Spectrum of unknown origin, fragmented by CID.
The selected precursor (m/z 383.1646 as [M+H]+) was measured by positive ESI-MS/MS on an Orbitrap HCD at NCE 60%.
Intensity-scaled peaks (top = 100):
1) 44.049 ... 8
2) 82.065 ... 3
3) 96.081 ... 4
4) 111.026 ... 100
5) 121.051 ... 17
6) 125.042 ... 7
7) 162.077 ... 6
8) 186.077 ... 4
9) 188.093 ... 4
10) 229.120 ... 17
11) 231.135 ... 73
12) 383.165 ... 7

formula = C19H22N6OS
smiles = Cc1ccsc1CCC(=O)N1CC2CN(c3ccc4nncn4n3)CC2C1
